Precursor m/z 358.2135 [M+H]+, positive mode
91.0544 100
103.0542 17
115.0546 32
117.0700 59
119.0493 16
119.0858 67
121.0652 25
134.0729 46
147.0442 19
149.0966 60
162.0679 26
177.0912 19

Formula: C20H27N3O3
Fragments: 162.0679 C8H8N3O+; 149.0966 C10H13O+; 134.0729 C7H8N3+; 121.0652 C8H9O+; 119.0858 C9H11+; 117.0700 C9H9+; 115.0546 C9H7+; 91.0544 C7H7+
Smiles: C1COC(c2nccn2CC)C1NCc1cc(OC)cc2c1OC(C)C2
Instrument: Bruker timsTOF Pro 2
Collision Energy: 60 eV
Ccs: 184.2
